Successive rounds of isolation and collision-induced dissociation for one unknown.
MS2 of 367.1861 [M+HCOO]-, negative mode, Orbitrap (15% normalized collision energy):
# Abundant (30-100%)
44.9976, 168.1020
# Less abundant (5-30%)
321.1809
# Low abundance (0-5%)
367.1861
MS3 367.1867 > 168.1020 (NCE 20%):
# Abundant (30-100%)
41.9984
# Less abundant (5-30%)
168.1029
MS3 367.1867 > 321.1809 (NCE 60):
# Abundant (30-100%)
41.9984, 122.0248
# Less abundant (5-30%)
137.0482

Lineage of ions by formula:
C18H27N2O6- -(C9H13NO4)-> C9H14NO2-
C18H27N2O6- -(CH2O2)-> C17H25N2O4-
formula: C17H26N2O4
name: 1-(2-cyclohexyl-2-hydroxyethyl)-3-(2,4-dimethoxyphenyl)urea
smiles: COc1ccc(NC(=O)NCC(O)C2CCCCC2)c(OC)c1
